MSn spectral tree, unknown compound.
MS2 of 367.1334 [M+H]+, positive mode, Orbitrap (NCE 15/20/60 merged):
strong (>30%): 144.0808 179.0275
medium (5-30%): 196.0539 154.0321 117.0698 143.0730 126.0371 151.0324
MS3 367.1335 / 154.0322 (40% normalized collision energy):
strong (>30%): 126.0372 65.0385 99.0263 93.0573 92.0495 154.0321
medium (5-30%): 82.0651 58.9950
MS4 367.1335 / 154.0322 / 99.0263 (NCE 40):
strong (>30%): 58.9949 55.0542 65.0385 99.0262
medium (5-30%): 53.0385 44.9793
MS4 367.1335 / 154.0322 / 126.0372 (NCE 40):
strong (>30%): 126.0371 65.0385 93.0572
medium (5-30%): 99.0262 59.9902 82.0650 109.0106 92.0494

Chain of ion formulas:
C18H19N6OS+, minus C11H11N5 gives C7H8NOS+, minus C2HNO gives C5H7S+
C18H19N6OS+, minus C11H11N5 gives C7H8NOS+, minus CO gives C6H8NS+
Question: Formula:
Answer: C18H18N6OS
Question: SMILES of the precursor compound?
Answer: Cc1sc(-n2cnnn2)c(C(=O)NCCc2c[nH]c3ccccc23)c1C
